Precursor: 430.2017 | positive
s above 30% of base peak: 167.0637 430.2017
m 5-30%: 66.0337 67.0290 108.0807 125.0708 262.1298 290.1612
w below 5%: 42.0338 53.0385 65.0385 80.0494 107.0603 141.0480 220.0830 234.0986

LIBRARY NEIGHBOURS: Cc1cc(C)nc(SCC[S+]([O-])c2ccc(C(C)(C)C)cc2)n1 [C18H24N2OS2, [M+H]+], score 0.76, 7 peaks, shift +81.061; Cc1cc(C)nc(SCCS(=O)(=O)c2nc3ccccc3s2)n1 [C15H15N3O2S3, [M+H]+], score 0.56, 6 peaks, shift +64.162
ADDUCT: [M+H]+
FORMULA: C20H27N7O2S
RDBE: 11
SMILES: n1c(C)cc(C)nc1SCCn1c(N2CCC(C)CC2)nc2c1c(=O)[nH]c(=O)n2C
INSTRUMENT: Orbitrap ID-X, MSn scans merged into one pseudo-MS2
COLLISION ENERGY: stepped or merged NCE 20/30/40/60
